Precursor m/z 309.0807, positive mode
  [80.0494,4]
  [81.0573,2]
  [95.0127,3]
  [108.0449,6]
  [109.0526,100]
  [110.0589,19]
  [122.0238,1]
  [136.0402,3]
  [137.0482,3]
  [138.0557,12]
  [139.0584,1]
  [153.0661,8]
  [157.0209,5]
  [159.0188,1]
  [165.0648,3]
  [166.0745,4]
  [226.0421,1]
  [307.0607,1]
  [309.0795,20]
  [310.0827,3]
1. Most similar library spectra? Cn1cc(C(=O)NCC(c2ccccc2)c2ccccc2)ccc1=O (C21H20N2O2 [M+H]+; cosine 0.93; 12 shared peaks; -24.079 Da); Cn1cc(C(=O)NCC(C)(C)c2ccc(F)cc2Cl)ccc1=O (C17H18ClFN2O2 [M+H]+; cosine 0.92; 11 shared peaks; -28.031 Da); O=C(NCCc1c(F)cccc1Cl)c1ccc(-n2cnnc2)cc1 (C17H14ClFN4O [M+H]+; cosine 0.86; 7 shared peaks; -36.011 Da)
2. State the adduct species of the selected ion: [M+H]+
3. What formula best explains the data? C15H14ClFN2O2
4. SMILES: Cn1cc(C(=O)NCCc2c(F)cccc2Cl)ccc1=O
5. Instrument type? Bruker timsTOF Pro 2
6. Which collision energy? 40 eV
7. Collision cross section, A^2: 171.6
